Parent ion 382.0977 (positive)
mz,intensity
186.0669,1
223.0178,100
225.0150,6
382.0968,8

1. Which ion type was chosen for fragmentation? [M+H]+
2. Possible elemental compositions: C18H15N5O3S (+2.3 ppm), C9H16ClF4N7O3 (-9.2 ppm), C12H26ClFNO5PS (-9.9 ppm); 151 CHNOPSFCl formulas within 10 ppm
3. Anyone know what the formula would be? C18H15N5O3S
4. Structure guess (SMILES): c1(NC(=O)c2nc(S(C)(=O)=O)n3ccccc23)cccc(-c2cn[nH]c2)c1
5. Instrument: Bruker timsTOF Pro 2
6. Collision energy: 20 eV
7. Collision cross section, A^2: 207.5
